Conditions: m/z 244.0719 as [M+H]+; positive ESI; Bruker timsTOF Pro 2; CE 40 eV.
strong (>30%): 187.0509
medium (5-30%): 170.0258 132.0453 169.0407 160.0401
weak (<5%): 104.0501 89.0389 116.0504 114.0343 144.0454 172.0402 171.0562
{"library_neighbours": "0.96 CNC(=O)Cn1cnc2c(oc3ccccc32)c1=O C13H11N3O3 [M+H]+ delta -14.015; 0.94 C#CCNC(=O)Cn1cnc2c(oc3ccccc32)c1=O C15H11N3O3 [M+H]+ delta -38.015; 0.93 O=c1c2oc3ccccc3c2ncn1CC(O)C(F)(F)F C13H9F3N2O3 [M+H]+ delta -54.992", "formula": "C12H9N3O3", "smiles": "NC(=O)Cn1cnc2c(oc3ccccc32)c1=O"}
